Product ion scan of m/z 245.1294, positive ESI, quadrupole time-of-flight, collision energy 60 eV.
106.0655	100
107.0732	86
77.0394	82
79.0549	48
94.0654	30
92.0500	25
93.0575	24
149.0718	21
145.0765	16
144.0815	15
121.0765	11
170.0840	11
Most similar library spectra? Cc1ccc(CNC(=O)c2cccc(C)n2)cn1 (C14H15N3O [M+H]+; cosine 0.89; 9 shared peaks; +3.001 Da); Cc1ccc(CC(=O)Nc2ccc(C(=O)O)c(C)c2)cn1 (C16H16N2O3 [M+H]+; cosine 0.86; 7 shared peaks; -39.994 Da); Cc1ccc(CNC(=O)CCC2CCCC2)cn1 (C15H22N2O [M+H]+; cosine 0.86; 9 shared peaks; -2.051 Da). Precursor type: [M+H]+. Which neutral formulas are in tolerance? C9H19F3N2S (+0.1 ppm), C14H16N2O2 (+3.9 ppm), C11H20ClF3 (+6.4 ppm), C9H17ClN6 (+7.4 ppm), C9H16F4N2O (+9.2 ppm); 12 CHNOPSFCl formulas within 10 ppm. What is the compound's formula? C14H16N2O2. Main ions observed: 107.0732 C7H9N+, 106.0655 C7H8N+, 77.0394 C6H5+. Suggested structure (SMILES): Cc1cncc(CN2C(=O)CC3(CCC3)C2=O)c1.
